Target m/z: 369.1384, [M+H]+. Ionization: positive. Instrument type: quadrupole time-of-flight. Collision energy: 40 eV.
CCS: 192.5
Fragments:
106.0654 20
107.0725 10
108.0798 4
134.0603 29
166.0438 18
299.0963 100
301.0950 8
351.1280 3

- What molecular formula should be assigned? C19H20N4O2S
- Tentative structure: CCCC(=O)Nc1nc2ccc(NC(=O)Cc3cnccc3C)cc2s1
